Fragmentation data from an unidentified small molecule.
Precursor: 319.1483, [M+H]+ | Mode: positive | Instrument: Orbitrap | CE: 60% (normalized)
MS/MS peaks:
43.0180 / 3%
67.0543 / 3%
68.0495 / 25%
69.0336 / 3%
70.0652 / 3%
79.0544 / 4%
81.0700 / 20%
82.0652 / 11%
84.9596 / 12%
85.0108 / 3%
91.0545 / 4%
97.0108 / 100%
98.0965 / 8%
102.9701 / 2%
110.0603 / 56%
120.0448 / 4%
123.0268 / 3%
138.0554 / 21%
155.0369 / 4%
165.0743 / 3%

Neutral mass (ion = [M+H]+): 319.1483 - 1.0073 = 318.1410 Da.
Searched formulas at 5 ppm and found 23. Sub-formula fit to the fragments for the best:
C10H22N8S2 +0.4 ppm, 72%
C14H23FN2O3S -1.0 ppm, 94%
C12H17F3N6O -1.8 ppm, 50%
C17H22N2O2S +2.6 ppm, 95%
C15H27O3PS -2.6 ppm, 50%
The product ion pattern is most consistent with C17H22N2O2S (mass error +2.6 ppm, RDBE 8).
Going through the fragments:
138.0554 C7H8NO2+, loss of C10H15NS
120.0448 C7H6NO+, loss of C10H17NOS
110.0603 C6H8NO+, loss of C11H15NOS
98.0965 C6H12N+, loss of C11H11NO2S
97.0108 C5H5S+, loss of C12H18N2O2
82.0652 C5H8N+, loss of C12H15NO2S
81.0700 C6H9+, loss of C11H14N2O2S
79.0544 C6H7+, loss of C11H16N2O2S
68.0495 C4H6N+, loss of C13H17NO2S
What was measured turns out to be Cc1noc(C)c1CC(=O)NCC1(c2cccs2)CCCC1, i.e. C17H22N2O2S.
